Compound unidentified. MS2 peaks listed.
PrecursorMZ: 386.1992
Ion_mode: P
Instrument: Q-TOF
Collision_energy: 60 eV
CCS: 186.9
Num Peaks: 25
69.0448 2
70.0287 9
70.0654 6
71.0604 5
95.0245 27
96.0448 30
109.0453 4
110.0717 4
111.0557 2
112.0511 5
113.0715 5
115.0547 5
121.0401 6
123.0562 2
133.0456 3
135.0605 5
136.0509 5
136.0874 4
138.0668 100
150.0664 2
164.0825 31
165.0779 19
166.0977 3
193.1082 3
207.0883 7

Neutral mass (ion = [M+H]+): 386.1992 - 1.0073 = 385.1919 Da.
Mass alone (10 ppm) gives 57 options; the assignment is C20H24FN5O2, error +1.4 ppm, RDBE 11.
Working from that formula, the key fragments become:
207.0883 C9H11N4O2+, loss of C11H14FN
121.0401 C6H5N2O+, loss of C14H20FN3O
115.0547 C9H7+, loss of C11H18FN5O2
113.0715 C5H9N2O+, loss of C15H16FN3O
96.0448 C5H6NO+, loss of C15H19FN4O
95.0245 C4H3N2O+, loss of C16H22FN3O
71.0604 C3H7N2+, loss of C17H18FN3O2
70.0654 C4H8N+, loss of C16H17FN4O2
70.0287 C3H4NO+, loss of C17H21FN4O
Each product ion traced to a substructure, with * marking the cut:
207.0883 *Oc1ccnc(N2CCN(C(*)=O)CC2)n1
121.0401 *c1nccc(OCC)n1
115.0547 *c1ccc(C2CC2*)cc1
113.0715 *C(=O)N1CCN(*)CC1
Candidate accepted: CCOc1ccnc(N2CCN(C(=O)NC3CC3c3ccc(F)cc3)CC2)n1, C20H24FN5O2.
